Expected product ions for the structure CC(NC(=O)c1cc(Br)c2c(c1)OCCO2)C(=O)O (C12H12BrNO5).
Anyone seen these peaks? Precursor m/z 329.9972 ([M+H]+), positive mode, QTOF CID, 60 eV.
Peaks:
- abundant (> 30 %): 156.929
- less abundant (5–30 %): 184.924,156.964,240.949
- low abundance (≤ 5 %): 212.955
